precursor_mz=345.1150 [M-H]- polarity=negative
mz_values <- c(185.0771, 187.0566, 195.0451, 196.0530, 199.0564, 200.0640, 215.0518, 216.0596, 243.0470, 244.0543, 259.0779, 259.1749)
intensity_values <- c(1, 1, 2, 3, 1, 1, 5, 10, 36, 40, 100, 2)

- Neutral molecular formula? C19H19FO5
- What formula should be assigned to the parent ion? C19H18FO5-
- Main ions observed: 259.0779 C15H12FO3-; 244.0543 C14H9FO3-; 243.0470 C14H8FO3-; 216.0596 C13H9FO2-; 215.0518 C13H8FO2-
- How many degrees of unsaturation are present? 10
- Functional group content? carboxylic acid, methoxy, benzene ring, aryl fluoride
- Translate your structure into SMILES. COc1cc(-c2cc3c(cc2OC(C)(C)C(=O)O)OCC3)ccc1F
- Which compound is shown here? 2-{[5-(4-fluoro-3-methoxyphenyl)-2,3-dihydro-1-benzofuran-6-yl]oxy}-2-methylpropanoic acid
- Instrument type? Bruker timsTOF Pro 2
- Which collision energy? 20/40/60 eV combined
- Collision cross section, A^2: 184.4
